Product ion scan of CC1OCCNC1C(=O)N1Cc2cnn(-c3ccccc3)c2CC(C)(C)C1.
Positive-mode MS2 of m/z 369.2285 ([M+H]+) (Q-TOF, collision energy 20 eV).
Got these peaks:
369.2292 100 C21H29N4O2+
242.1655 63 C15H20N3+
100.0762 34 C5H10NO+
171.0919 10 C11H11N2+
270.1605 9 C16H20N3O+
